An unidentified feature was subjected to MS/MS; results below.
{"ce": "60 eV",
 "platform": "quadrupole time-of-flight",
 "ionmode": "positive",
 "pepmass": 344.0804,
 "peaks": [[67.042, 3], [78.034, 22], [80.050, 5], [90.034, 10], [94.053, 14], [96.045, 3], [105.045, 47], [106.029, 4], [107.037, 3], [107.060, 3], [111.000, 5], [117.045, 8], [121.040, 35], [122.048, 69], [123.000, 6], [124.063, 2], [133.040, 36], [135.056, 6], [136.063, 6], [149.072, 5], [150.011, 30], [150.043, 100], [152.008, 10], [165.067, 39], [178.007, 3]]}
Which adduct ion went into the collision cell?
[M+H]+
Peak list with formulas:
150.011 C8H5ClN+, 133.040 C7H5N2O+, 121.040 C6H5N2O+, 105.045 C6H5N2+, 78.034 C5H4N+
Which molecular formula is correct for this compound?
C17H14ClN3O3
Substructures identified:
amide; methoxy; benzene ring; pyridine; aryl chloride
Candidate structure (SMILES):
COc1ccc(NC(=O)c2cc(-c3cccc(Cl)c3)no2)c(C)n1
